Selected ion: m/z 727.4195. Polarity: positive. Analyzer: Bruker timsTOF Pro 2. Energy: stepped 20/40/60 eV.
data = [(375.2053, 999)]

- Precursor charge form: [2M+Na]+
- Which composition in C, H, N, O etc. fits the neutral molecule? C22H28N2O2
- Major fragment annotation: 375.2053 C22H28N2NaO2+
- How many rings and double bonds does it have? 10
